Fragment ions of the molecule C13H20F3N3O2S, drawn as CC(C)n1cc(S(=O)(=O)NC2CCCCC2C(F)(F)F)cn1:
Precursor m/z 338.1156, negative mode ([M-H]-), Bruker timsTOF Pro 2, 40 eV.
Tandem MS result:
63.9624 | 3 "O2S-"
67.0303 | 3 "C3H3N2-"
77.9652 | 8 "NO2S-"
109.0772 | 94 "C6H9N2-"
164.0310 | 3
172.0286 | 2
173.0392 | 100 "C6H9N2O2S-"
188.0496 | 16 "C6H10N3O2S-"
298.1036 | 52 "C13H17FN3O2S-"
318.1102 | 36 "C13H18F2N3O2S-"
338.1165 | 14 "C13H19F3N3O2S-"
